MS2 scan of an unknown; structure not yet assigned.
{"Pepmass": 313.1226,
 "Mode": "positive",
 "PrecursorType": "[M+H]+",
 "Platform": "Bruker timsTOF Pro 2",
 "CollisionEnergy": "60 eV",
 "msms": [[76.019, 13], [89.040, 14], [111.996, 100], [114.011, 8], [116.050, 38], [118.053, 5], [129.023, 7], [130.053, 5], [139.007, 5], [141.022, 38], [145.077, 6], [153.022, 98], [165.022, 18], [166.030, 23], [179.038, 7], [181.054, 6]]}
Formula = C17H17ClN4
Smiles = C1CC(NCc2ccc(C#N)cc2)CN1c1ncccc1Cl
